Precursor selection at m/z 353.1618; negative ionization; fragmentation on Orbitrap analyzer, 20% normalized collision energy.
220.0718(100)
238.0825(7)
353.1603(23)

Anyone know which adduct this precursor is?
[M-H]-
State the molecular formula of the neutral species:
C19H22N4O3
Major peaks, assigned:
220.0718 C10H10N3O3-
Neutral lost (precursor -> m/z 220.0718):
C9H11N
Class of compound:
Organoheterocyclic compounds > Indoles and derivatives
Elucidated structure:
CC1Cc2ccccc2N1C(=O)Cc1nc(=O)cc(N2CCOCC2)[nH]1
